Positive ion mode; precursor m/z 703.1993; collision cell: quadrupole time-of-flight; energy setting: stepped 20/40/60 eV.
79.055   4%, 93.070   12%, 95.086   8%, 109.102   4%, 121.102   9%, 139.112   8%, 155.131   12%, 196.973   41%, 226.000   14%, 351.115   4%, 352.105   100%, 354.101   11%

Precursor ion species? [2M+H]+
Which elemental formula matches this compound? C17H21NO3S2
Elemental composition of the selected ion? C34H43N2O6S4+
rdbe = 8
Translate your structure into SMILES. O=S(=O)(NCC1CCOC2(CCC2)C1)c1csc2ccccc12
